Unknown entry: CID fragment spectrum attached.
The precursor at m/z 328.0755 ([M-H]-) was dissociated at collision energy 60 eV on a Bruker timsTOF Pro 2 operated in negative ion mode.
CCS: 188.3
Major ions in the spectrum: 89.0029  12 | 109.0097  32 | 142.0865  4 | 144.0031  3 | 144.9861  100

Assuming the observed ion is [M-H]-, M is 328.0755 + 1.0073 = 329.0828 Da.
Mass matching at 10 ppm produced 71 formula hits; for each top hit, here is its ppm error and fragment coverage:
C14H17FNO5P -0.2 ppm, 100%
C15H17ClFNO4 -0.7 ppm, 100%
C16H15N3O3S -1.9 ppm, 100%
C9H15N9OS2 -4.0 ppm, 100%
Equal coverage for C15H17ClFNO4 and C16H15N3O3S in the MS/MS; the formula we report is C15H17ClFNO4 (-0.7 ppm, RDBE 7).
Given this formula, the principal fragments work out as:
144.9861 C6H3ClFO-, loss of C9H13NO3
142.0865 C7H12NO2-, loss of C8H4ClFO2
109.0097 C6H2FO-, loss of C9H14ClNO3
89.0029 C6HO-, loss of C9H15ClFNO3
Solution: rac-(3R,4R)-1-[2-(3-chloro-4-fluorophenoxy)acetyl]-3,4-dimethylpyrrolidine-3-carboxylic acid (C15H17ClFNO4), SMILES CC1(C(=O)O)CN(C(=O)COc2ccc(F)c(Cl)c2)CC1C.
